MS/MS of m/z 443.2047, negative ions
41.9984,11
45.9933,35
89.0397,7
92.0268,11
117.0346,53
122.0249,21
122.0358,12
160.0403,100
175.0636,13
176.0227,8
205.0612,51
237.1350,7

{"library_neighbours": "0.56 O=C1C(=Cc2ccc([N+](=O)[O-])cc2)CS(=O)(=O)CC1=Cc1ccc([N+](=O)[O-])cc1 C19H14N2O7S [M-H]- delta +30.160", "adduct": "[M-H]-", "formula": "C21H28N6O5", "smiles": "CCC(NC(=O)Nc1cnn(CC(=O)N2CC(C)OC(C)C2)c1)c1cccc([N+](=O)[O-])c1", "instrument": "Orbitrap ID-X, MSn scans merged into one pseudo-MS2", "collision_energy": "merged NCE 20/30/40/60"}
